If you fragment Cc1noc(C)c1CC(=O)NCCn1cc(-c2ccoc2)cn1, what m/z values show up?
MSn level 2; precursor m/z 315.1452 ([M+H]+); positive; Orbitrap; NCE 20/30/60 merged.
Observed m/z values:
INTENSE (over 30%) at m/z 110.060 [C6H8NO+] 181.097 [C9H13N2O2+].
MODERATE (5 to 30%) at m/z 44.049 [C2H6N+] 68.049 [C4H6N+] 82.065 [C5H8N+] 112.075 [C6H10NO+] 315.145 [C16H19N4O3+].
FAINT (up to 5%) at m/z 69.033 [C4H5O+] 72.044 [C3H6NO+] 96.044 [C5H6NO+].
